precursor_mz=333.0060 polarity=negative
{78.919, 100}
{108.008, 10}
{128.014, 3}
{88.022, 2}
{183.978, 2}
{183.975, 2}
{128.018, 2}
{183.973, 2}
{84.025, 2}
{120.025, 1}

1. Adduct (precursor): [M-H]-
2. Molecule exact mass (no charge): 334.0128
3. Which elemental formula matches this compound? C12H13BrF2N2O2
4. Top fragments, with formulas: 108.008 C5H2NO2-; 78.919 Br-
5. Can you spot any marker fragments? 78.919 = bromide
6. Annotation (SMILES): Cc1cc(Br)ccc1NC(=O)CNC(=O)C(C)(F)F
7. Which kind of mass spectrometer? Bruker timsTOF Pro 2
8. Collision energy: 60 eV
9. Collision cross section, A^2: 165.7
